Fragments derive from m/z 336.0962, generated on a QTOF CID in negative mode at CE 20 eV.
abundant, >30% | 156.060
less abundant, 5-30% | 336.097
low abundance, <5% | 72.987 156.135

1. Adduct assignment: [M-H]-
2. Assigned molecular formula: C14H19N5OS2
3. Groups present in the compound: urea, thiazole
4. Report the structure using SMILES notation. CCCCc1nnc(NC(=O)NC(c2nccs2)C2CC2)s1
